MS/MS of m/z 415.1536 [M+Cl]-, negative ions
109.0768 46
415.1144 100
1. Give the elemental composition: C21H24N4O3
2. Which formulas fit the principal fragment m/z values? 109.0768 C6H9N2-
3. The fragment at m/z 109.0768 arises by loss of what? C15H15ClN2O3
4. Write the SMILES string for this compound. NC(=O)NCc1ccc(C(=O)NCC2CC(=O)N(Cc3ccccc3)C2)cc1
5. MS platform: Orbitrap ID-X
6. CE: stepped or merged NCE 15/20/60
